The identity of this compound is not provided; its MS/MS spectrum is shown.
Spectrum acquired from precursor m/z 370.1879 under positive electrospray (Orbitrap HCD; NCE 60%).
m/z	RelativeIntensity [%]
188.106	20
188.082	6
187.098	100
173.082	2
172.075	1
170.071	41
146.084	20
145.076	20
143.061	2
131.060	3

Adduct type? [M+H]+. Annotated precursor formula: C19H24N5O3+. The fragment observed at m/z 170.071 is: C10H8N3+. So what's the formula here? C19H23N5O3. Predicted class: Organoheterocyclic compounds > Diazanaphthalenes > Benzodiazines. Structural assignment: c1c(NCc2ccc3nc(N)nc(N)c3c2C)cc(OC)c(OC)c1OC. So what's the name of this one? trimetrexate.
